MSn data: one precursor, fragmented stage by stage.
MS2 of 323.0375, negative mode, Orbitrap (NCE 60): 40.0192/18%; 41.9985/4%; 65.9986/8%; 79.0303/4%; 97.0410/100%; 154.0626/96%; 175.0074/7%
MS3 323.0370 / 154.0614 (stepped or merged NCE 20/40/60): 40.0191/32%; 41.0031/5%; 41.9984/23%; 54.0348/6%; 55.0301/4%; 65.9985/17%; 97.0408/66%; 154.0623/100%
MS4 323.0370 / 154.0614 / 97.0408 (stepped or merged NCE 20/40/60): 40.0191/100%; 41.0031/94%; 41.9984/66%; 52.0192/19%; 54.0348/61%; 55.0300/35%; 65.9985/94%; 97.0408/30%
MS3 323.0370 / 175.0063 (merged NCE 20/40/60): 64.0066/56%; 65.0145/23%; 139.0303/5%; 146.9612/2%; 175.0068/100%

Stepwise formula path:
C13H12ClN4O2S-, minus C7H4ClNS gives C6H8N3O2-, minus C2H3NO gives C4H5N2O-
- Adduct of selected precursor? [M-H]-
- Neutral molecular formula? C13H13ClN4O2S
- Which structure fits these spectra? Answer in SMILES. Cn1c(NC(=S)Nc2ccc(Cl)cc2)cc(=O)n(C)c1=O
